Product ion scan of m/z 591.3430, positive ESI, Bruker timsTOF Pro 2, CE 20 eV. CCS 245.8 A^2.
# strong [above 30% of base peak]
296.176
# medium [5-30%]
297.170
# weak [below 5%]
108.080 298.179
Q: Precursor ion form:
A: [2M+H]+
Q: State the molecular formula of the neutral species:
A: C18H21N3O
Q: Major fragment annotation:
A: 296.176 C18H22N3O+
Q: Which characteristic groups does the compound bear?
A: lactam; tertiary amine; benzene ring; pyridine; piperazine
Q: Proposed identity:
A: 3-(2-methylphenyl)-4-[(5-methylpyridin-3-yl)methyl]piperazin-2-one
Q: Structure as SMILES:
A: Cc1cncc(CN2CCNC(=O)C2c2ccccc2C)c1
